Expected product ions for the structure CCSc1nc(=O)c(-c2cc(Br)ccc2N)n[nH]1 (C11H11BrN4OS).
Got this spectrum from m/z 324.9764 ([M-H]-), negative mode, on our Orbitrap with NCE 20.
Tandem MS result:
Abundant (over 30%): 324.9776 [C11H10BrN4OS-]
Less abundant (5 to 30%): 296.9461 [C9H6BrN4OS-]
Low abundance (up to 5%): 306.9670 [C11H8BrN4S-]
